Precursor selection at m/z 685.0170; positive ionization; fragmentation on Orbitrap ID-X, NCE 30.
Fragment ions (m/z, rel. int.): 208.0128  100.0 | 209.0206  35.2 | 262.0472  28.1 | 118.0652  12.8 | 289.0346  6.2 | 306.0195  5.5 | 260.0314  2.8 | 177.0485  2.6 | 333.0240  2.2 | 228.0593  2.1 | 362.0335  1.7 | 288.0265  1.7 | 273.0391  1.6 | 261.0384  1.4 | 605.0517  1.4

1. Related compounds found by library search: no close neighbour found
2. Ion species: [M]+
3. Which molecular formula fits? C22H22N8O8PS4+
4. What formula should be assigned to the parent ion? C22H22N8O8PS4+
5. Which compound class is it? Beta lactams
6. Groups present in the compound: carboxylic acid; amide; lactam; thioether; pyridine; thiazole
7. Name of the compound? ceftaroline
8. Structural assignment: CCON=C(C(=O)NC1C(=O)N2C(C(=O)O)=C(Sc3nc(-c4cc[n+](C)cc4)cs3)CSC12)c1nsc(NP(=O)(O)O)n1
